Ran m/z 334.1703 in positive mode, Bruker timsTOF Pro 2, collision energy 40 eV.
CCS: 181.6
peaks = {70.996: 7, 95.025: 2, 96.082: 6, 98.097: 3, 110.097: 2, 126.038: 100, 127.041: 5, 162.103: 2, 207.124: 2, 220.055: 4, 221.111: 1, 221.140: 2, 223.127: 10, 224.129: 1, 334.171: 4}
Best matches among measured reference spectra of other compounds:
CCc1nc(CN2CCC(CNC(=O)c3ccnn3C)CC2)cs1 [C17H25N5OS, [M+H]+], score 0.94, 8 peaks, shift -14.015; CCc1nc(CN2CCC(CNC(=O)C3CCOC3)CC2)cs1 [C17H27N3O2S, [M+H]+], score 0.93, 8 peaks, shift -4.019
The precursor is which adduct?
[M+H]+
What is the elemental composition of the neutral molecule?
C16H23N5OS
MS2 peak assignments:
223.127 C12H19N2S+; 126.038 C6H8NS+; 96.082 C6H10N+
Which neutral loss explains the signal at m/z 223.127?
C4H5N3O
Anyone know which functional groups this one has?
amide; tertiary amine; piperidine; pyrazole; thiazole
Suggested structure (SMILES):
CCc1nc(CN2CCC(CNC(=O)c3cc[nH]n3)CC2)cs1
